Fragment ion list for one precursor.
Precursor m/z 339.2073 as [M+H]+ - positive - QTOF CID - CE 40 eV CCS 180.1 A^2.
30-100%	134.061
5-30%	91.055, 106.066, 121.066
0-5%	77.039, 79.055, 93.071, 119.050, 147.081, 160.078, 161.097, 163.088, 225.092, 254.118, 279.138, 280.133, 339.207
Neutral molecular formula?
C21H26N2O2
Connectivity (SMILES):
COc1ccccc1C1CC(C)CCN1Cc1cccc(C(N)=O)c1
